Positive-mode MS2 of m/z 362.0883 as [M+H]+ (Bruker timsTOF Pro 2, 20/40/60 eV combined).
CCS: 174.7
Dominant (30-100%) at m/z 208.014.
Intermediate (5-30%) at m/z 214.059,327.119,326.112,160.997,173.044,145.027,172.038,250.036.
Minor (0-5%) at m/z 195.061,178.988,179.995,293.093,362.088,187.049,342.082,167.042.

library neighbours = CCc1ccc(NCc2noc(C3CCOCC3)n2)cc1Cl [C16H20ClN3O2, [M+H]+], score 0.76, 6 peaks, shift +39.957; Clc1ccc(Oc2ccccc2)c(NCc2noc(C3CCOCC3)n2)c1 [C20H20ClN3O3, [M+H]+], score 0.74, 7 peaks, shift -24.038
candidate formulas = C11H21Cl2N3O6 (+0.8 ppm), C15H15ClF3N3O2 (+1.5 ppm), C12H12N9O3P (+2.6 ppm), C14H18F2N3O2PS (-4.2 ppm), C16H8FN9O (-7.1 ppm); 113 CHNOPSFCl formulas within 10 ppm
formula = C15H15ClF3N3O2
neutral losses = Cl (a chlorine radical) to 327.119; ClH (hydrogen chloride) to 326.112
smiles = FC(F)(F)c1cc(Cl)cc(NCc2noc(C3CCOCC3)n2)c1
